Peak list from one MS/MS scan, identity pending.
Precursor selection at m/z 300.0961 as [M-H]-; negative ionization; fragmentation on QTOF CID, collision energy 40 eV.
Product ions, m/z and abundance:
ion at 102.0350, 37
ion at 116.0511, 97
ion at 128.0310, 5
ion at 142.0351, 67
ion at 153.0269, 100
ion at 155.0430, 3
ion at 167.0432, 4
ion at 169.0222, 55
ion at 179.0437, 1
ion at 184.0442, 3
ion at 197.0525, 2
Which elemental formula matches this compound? C16H13F2N3O
Notes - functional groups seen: amide; aniline nitrogen; nitrile; benzene ring; aryl fluoride
Which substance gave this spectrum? N-(2-{[(2-cyanophenyl)methyl]amino}-4,5-difluorophenyl)acetamide
Putative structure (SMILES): CC(=O)Nc1cc(F)c(F)cc1NCc1ccccc1C#N
